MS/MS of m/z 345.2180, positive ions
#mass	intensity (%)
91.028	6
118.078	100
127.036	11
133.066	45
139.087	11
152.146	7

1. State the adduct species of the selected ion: [M+H]+
2. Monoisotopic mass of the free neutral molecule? 344.2100
3. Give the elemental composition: C20H28N2O3
4. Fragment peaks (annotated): 139.087 C7H11N2O+; 133.066 C9H9O+; 118.078 C9H10+; 91.028 C5H3N2+
5. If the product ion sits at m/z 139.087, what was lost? C13H18O2
6. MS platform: Bruker timsTOF Pro 2
7. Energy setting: stepped 20/40/60 eV
8. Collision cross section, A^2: 268.3
